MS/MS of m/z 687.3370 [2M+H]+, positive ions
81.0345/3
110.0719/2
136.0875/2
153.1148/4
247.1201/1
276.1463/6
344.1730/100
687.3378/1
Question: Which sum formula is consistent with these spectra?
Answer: C17H21N5O3
Question: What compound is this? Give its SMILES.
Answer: CC(NC(=O)C1CC(=O)N(Cc2ccco2)C1)c1nnc2n1CCC2
Question: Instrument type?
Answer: Bruker timsTOF Pro 2
Question: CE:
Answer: 20/40/60 eV combined
Question: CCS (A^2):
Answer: 245.4
